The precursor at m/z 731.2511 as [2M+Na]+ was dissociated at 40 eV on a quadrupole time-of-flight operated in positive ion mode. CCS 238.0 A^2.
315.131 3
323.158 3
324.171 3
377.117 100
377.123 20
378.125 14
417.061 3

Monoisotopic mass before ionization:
354.1304
Neutral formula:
C16H17F3N4O2
Unsaturation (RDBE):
9
